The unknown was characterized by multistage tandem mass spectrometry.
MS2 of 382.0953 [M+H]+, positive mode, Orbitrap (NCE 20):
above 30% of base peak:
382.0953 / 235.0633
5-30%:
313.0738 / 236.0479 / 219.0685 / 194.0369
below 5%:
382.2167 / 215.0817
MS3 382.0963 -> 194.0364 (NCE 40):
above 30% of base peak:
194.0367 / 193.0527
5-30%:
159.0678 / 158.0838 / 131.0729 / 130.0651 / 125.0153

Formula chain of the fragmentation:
C20H17ClN3O3+ -(C10H8N2O2)-> C10H9ClNO+
Which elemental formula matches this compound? C20H16ClN3O3
Best-matching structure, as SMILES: c1(C)c(Cl)cccc1N1N=C(C(C)=O)C2C(=O)N(c3ccccc3)C(=O)C21
